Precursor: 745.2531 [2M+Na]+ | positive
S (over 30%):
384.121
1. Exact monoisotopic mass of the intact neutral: 361.1314
2. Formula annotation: C22H19NO4
3. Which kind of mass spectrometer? Bruker timsTOF Pro 2
4. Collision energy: 20 eV
5. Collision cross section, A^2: 263.1
